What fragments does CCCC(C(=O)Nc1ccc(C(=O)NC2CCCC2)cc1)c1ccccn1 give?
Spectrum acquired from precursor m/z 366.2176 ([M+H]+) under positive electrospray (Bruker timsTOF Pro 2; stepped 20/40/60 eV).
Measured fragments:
STRONG [> 30 %]: 134.097 [C9H12N+]
MEDIUM [5–30 %]: 92.050 [C6H6N+], 93.058 [C6H7N+], 118.066 [C8H8N+], 119.071, 162.092 [C10H12NO+], 205.134 [C12H17N2O+], 366.218 [C22H28N3O2+]
WEAK [≤ 5 %]: 120.045 [C7H6NO+]
CCS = 209.1
